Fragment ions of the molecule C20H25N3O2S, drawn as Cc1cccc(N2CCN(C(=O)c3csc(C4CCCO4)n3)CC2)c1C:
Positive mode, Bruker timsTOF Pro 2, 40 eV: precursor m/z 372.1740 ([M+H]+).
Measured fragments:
(182.027, 100) (329.132, 58) (251.085, 42) (71.049, 18) (225.070, 17) (181.043, 7) (148.113, 7) (259.090, 6) (184.025, 6)
